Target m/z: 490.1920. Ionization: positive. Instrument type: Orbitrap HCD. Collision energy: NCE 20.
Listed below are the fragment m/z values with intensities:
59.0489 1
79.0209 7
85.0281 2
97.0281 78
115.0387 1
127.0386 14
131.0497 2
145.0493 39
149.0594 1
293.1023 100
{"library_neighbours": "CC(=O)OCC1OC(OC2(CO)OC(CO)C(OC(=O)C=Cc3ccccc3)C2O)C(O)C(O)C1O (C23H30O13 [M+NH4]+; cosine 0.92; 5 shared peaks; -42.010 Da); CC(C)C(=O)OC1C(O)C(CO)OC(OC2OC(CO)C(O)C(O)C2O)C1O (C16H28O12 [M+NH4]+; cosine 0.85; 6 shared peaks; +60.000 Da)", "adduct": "[M+NH4]+", "formula": "C21H28O12", "fragments": "293.1023 C15H17O6+, 145.0493 C6H9O4+, 127.0386 C6H7O3+, 97.0281 C5H5O2+", "smiles": "O=C(C=Cc1ccccc1)OC1C(CO)OC(CO)(OC2OC(CO)C(O)C(O)C2O)C1O"}
